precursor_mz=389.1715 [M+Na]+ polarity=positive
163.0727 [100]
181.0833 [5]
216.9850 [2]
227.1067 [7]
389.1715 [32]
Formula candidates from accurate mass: C23H26O4 (-2.3 ppm), C15H28ClFN4O3 (-3.1 ppm), C16H26N6O2S (-4.1 ppm), C18H29F3O2S (-4.8 ppm); 33 CHNOPSFCl formulas within 5 ppm
Write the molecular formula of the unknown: C23H26O4
Assign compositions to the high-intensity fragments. 227.1067 C15H15O2+, 163.0727 C8H12NaO2+
Sum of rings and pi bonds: 11
Write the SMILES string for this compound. C12=C(C(=O)CC(C)(C)C1)C(C1C(=O)CC(C)(C)CC1=O)c1ccccc1O2
Instrument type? Orbitrap ID-X
CE: NCE 20
